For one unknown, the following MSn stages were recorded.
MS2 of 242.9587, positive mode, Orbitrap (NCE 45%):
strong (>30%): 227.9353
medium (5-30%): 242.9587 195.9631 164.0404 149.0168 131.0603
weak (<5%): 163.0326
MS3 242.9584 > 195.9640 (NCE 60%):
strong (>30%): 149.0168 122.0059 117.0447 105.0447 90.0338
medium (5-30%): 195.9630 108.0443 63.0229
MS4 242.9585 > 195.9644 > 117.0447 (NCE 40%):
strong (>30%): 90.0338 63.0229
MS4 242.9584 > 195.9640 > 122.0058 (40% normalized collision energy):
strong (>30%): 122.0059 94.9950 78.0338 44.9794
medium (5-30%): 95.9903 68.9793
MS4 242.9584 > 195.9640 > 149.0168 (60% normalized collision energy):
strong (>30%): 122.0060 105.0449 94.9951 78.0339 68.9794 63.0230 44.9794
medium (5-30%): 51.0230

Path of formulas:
C8H8BrN2S+ -(CH3S)-> C7H5BrN2+ -(Br)-> C7H5N2+
- Precursor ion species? [M+H]+
- Which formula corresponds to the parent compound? C8H7BrN2S
- Propose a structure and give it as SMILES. CSc1nc2ccc(Br)cc2[nH]1
- Common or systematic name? 6-bromo-2-methylsulfanyl-1H-benzimidazole
